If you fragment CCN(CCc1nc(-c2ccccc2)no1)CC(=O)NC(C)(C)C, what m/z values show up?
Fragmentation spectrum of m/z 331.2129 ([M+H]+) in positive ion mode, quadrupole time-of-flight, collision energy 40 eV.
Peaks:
> 171.1499: 18 "C9H19N2O+"
> 145.0399: 4 "C8H5N2O+"
> 131.0608: 15 "C8H7N2+"
> 115.0869: 100 "C5H11N2O+"
> 87.0917: 3 "C4H11N2+"
> 86.0963: 7 "C5H12N+"
> 86.0599: 7 "C4H8NO+"
CCS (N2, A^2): 183.8
